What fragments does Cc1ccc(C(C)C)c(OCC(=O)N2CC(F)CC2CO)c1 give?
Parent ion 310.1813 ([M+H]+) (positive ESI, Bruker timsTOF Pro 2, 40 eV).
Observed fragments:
TALL [above 30% of base peak] | 102.0726 [C5H9FN+] / 132.0825 [C6H11FNO+] / 121.0654 / 135.0811 / 91.0552 [C4H8FO+] / 105.0707 [C5H10FO+] / 163.1124 / 130.0675 [C6H9FNO+] / 143.0748 [C7H10FNO+]
MEDIUM [5-30%] | 82.0665 [C5H8N+] / 93.0708 [C4H10FO+] / 120.0827 [C5H11FNO+] / 250.1243 [C14H17FNO2+] / 103.0554 [C5H8FO+] / 101.0644 [C5H8FN+] / 222.1294 [C13H17FNO+] / 148.0889 / 123.0808 [C8H11O+] / 268.1339 [C14H19FNO3+] / 88.0571 [C4H7FN+]
CCS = 176.8
